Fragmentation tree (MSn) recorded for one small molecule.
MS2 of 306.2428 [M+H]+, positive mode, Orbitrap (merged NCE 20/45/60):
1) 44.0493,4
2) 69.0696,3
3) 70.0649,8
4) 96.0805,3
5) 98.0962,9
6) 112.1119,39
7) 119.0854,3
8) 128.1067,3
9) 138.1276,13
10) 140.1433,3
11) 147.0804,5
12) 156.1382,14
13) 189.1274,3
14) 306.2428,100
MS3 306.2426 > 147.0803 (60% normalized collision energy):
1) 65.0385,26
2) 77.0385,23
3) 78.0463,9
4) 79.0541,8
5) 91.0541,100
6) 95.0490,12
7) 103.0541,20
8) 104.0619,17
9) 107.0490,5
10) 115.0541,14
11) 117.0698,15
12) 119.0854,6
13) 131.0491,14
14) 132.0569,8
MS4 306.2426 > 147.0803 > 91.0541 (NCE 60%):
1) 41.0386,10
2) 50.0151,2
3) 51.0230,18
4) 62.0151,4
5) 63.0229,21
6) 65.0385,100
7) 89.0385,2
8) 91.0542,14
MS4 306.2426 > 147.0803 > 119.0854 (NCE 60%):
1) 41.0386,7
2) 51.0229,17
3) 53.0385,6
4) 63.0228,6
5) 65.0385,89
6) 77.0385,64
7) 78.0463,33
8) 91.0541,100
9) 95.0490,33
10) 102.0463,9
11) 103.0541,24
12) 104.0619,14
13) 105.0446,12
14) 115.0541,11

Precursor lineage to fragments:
C19H32NO2+ -(C9H21NO)-> C10H11O+ -(C3H4O)-> C7H7+
C19H32NO2+ -(C9H21NO)-> C10H11O+ -(CO)-> C9H11+
Assigned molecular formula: C19H31NO2
Known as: 1-(2-isopropyl-5-methylphenoxy)-3-(4-methyl-1-piperidinyl)-2-propanol
In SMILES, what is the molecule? CC(C)c1ccc(C)cc1OCC(O)CN1CCC(C)CC1
